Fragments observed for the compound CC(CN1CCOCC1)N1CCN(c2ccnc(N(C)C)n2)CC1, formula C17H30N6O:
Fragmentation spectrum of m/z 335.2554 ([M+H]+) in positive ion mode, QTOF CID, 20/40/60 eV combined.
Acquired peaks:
**strong (> 30 %)** 128.108 [C7H14NO+]; 165.114 [C8H13N4+]; 191.130 [C10H15N4+]; 248.187 [C13H22N5+]; 335.256 [C17H31N6O+]
**medium (5–30 %)** 84.081 [C5H10N+]; 122.072 [C6H8N3+]; 163.098 [C8H11N4+]; 205.143 [C11H17N4+]
**weak (≤ 5 %)** 86.060 [C4H8NO+]; 93.045 [C5H5N2+]; 95.061 [C5H7N2+]; 114.092 [C6H12NO+]; 139.099 [C6H11N4+]; 176.106; 193.141
CCS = 185.4
